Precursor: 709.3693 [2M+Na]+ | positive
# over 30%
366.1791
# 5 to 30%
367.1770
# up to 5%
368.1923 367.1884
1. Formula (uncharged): C19H25N3O3
2. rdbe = 9
3. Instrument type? Bruker timsTOF Pro 2
4. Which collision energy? 20 eV
5. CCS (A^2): 270.3
